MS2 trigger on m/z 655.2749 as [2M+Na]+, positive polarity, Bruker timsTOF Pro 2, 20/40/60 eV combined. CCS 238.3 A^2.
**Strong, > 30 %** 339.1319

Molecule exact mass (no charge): 316.1423
Molecular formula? C17H20N2O4
Which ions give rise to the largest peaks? 339.1319 C17H20N2NaO4+
